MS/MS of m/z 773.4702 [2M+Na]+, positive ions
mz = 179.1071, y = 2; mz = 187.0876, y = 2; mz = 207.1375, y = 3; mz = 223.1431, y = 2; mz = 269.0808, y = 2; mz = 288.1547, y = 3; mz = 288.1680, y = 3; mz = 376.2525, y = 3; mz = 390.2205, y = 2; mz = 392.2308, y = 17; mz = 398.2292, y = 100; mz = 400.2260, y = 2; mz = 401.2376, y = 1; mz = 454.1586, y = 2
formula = C22H33NO4
name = 2-(3,4-diethoxyphenyl)-2-methyl-1-{7-oxa-2-azaspiro[4.5]decan-2-yl}propan-1-one
smiles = CCOc1ccc(C(C)(C)C(=O)N2CCC3(CCCOC3)C2)cc1OCC
instrument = Bruker timsTOF Pro 2
collision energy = 60 eV
ccs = 275.3
